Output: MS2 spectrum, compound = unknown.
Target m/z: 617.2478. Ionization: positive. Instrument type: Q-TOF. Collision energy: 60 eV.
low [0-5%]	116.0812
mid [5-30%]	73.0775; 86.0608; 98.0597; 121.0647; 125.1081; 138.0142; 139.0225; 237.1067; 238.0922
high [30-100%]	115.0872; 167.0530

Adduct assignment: [2M+H]+. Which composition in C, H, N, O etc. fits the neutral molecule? C15H20N2O3S. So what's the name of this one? 1-{2-[(4-methoxyphenyl)sulfanyl]propanoyl}-1,4-diazepan-5-one. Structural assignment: COc1ccc(SC(C)C(=O)N2CCNC(=O)CC2)cc1.
